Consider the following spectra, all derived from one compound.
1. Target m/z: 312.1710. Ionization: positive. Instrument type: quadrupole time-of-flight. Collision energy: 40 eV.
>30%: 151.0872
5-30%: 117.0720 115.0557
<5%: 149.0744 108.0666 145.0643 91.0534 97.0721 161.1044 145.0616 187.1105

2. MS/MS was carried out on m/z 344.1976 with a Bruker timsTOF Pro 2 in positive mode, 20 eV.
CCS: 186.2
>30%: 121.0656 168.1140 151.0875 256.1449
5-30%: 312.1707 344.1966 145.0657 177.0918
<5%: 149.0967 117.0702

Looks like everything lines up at 343.1899 from 312.1710 as [M+H-CH3OH]+; 343.1903 from 344.1976 as [M+H]+ neutral.
Give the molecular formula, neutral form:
C19H25N3O3
Main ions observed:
from the [M+H-CH3OH]+ precursor, 151.0872 C8H11N2O+; 117.0720 C9H9+; 115.0557 C9H7+
Q: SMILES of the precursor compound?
COC(=O)C(C)C(NC(=O)c1cc(C(C)C)n(C)n1)c1ccccc1
